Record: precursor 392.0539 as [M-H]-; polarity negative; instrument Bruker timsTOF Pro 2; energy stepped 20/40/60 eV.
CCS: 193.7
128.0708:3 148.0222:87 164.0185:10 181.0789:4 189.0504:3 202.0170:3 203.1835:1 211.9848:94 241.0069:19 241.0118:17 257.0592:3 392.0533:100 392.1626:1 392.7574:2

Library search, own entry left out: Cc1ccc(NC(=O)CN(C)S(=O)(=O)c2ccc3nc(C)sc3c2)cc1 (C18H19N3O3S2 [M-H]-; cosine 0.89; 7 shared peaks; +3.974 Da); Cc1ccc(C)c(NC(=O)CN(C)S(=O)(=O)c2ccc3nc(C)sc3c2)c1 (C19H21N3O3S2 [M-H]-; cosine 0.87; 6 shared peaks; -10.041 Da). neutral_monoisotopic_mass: 393.0617. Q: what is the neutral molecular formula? C17H16FN3O3S2. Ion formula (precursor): C17H15FN3O3S2-. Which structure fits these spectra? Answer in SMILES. C(C(=O)Nc1ccc(F)cc1)N(C)S(=O)(=O)c1ccc2nc(C)sc2c1. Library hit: N-(4-fluorophenyl)-2-(N-methyl-2-methyl-1,3-benzothiazole-6-sulfonamido)acetamide.
